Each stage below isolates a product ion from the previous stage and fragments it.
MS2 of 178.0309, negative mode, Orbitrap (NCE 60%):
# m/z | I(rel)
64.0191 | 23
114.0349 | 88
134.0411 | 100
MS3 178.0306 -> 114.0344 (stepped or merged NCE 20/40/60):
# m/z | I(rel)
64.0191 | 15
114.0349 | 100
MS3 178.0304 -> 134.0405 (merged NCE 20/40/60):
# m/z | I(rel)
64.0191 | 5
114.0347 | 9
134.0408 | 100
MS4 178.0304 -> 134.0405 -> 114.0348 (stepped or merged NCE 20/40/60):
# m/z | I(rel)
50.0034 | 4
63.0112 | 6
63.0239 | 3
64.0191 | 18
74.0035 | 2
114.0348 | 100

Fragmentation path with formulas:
C9H5FNO2- -(CHFO2)-> C8H4N-
C9H5FNO2- -(CO2)-> C8H5FN- -(FH)-> C8H4N-
Q: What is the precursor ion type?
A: [M-H]-
Q: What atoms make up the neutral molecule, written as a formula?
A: C9H6FNO2
Q: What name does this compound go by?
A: 6-Fluoroindole-2-carboxylic acid
Q: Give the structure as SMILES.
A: O=C(O)c1cc2ccc(F)cc2[nH]1
